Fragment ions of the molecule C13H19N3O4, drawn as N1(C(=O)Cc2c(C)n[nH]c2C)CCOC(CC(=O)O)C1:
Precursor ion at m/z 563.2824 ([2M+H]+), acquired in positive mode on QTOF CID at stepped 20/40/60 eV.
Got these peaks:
**LARGE [30-100%]** 282.1455
**MEDIUM [5-30%]** 109.0765	137.0721	146.0814
